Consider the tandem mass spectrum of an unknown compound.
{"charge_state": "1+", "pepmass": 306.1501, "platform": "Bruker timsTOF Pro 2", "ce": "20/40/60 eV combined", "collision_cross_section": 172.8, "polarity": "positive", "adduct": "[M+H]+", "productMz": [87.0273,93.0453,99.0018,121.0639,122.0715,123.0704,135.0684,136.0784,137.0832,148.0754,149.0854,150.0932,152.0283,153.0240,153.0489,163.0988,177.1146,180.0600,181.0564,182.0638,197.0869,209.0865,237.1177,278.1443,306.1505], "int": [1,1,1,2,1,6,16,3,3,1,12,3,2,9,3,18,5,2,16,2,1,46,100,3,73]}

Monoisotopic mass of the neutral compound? 305.1423. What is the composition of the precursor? C13H20N7S+. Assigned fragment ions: 237.1177 C11H17N4S+; 209.0865 C9H13N4S+; 163.0988 C8H11N4+. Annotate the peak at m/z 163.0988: C8H11N4+. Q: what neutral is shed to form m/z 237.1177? C2H3N3. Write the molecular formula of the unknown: C13H19N7S. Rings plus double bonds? 8. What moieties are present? aniline nitrogen, thioether, pyrimidine. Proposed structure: c1cn(CCCNc2cc(N3CCSCC3)ncn2)nn1.
